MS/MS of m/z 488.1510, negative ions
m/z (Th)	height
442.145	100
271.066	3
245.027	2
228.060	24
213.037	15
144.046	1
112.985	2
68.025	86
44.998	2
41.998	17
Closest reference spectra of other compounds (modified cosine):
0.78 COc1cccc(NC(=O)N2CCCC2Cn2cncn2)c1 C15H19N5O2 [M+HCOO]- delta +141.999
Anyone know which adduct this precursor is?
[M+HCOO]-
Provide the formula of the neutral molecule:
C23H21N7OS
What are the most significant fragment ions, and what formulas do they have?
442.145 C23H20N7OS-, 271.066 C13H11N4OS-, 228.060 C12H10N3S-, 68.025 C2H2N3-, 41.998 CNO-
Which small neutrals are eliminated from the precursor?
CH2O2 (formic acid from the adduct) to 442.145
Can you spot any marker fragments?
41.998 = cyanate
Structure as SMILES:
n1c(C)c2c(C(=O)NCc3ccccc3Cn3cncn3)cc(-c3cccs3)nc2n1C
MS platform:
Orbitrap ID-X, MSn scans merged into one pseudo-MS2
Collision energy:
NCE 15/20/40/60 merged
